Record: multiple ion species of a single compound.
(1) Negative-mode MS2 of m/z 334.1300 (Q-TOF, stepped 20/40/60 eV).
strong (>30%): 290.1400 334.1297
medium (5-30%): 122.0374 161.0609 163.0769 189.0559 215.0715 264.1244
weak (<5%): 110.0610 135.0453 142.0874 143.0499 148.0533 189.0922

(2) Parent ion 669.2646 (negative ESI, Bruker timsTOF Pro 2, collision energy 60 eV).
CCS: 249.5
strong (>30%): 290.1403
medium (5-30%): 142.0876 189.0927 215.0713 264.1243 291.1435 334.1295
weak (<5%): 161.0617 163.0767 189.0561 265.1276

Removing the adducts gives 335.1373 from 334.1300 as [M-H]-; 335.1359 from 669.2646 as [2M-H]-.
{"formula": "C17H21NO6", "fragments": "from the [M-H]- precursor, 290.1400 C16H20NO4-; 264.1244 C14H18NO4-; 215.0715 C13H11O3-; 163.0769 C10H11O2-; 161.0609 C10H9O2-", "smiles": "COCCN1C(=O)CCC(C(=O)O)C1c1cccc2c1OCCO2"}
